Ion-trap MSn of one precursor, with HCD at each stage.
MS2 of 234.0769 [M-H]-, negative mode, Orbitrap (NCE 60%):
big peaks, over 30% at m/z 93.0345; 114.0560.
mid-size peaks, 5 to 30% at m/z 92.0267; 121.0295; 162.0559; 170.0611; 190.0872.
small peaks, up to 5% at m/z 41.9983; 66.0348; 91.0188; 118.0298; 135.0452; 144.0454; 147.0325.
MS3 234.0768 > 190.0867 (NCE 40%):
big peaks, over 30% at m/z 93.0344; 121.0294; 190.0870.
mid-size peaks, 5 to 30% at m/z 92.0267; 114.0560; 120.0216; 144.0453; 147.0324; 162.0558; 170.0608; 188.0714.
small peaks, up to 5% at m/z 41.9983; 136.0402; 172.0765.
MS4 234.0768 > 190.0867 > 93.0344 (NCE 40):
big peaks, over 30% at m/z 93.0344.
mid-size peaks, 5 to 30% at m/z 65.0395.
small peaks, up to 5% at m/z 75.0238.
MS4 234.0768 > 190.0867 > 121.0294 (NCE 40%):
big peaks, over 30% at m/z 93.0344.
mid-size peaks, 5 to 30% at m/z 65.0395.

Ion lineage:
C12H12NO4- -(CO2)-> C11H12NO2- -(C5H7NO)-> C6H5O-
C12H12NO4- -(CO2)-> C11H12NO2- -(C4H7N)-> C7H5O2-
Molecular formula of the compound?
C12H13NO4
Name:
1-(2-hydroxybenzoyl)pyrrolidine-2-carboxylic acid
Translate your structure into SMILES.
O=C(O)C1CCCN1C(=O)c1ccccc1O
